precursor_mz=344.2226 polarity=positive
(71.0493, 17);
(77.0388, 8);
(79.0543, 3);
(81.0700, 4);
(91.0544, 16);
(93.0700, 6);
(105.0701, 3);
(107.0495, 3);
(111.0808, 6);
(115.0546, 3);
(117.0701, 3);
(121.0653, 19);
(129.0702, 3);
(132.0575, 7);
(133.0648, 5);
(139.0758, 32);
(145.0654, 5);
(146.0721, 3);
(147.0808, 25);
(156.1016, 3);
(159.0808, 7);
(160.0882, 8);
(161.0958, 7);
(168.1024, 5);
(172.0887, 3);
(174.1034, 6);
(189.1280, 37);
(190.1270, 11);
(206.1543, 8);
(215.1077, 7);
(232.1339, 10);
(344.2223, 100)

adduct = [M+H]+
formula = C21H29NO3
fragments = 189.1280 C13H17O+, 147.0808 C10H11O+, 139.0758 C8H11O2+, 121.0653 C8H9O+, 71.0493 C4H7O+
groups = amide; methoxy; benzene ring; pyrrolidine
name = rac-3-(3-methoxyphenyl)-2,2-dimethyl-1-[(1R,2R)-2-(oxolan-2-yl)cyclopropanecarbonyl]pyrrolidine
smiles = COc1cccc(C2CCN(C(=O)C3CC3C3CCCO3)C2(C)C)c1
instrument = Bruker timsTOF Pro 2
collision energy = 20/40/60 eV combined
ccs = 189.2
